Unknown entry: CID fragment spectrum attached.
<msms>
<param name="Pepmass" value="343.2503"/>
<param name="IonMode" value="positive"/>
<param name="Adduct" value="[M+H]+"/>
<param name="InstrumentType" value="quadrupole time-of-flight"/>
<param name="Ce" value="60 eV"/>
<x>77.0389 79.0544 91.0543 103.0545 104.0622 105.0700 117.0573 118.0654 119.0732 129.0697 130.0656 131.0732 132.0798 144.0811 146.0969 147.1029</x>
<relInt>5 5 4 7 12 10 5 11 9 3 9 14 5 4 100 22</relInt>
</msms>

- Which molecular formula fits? C20H30N4O
- SMILES: CC(Nc1ccc(CCN2CCCCC2)cc1)C(=O)N(C)CCC#N
- Name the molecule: N-(2-cyanoethyl)-N-methyl-2-({4-[2-(piperidin-1-yl)ethyl]phenyl}amino)propanamide
